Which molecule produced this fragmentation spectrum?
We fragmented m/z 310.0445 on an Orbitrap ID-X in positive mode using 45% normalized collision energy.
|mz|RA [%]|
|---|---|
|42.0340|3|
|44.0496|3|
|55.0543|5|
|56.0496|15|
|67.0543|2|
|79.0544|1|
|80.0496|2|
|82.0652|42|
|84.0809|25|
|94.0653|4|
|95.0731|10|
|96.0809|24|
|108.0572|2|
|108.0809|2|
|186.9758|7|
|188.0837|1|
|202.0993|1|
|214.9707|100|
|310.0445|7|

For [M+H]+ the neutral molecule weighs 310.0445 - 1.0073 = 309.0372.
Allowing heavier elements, C14H16BrNO2 fits at +2.5 ppm (RDBE 7).
Fragment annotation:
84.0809 C5H10N+, loss of C9H7BrO2; tetrahydropyridinium (piperidine type)
82.0652 C5H8N+, loss of C9H9BrO2
56.0496 C3H6N+, loss of C11H11BrO2
55.0543 C4H7+, loss of C10H10BrNO2
Putative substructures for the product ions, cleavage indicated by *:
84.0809 *C1CCNCC1
82.0652 *C1CCNCC1
Name: Brofaromine; Formula: C14H16BrNO2; SMILES: COc1cc(Br)c2oc(C3CCNCC3)cc2c1
Class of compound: Organoheterocyclic compounds / Benzofurans
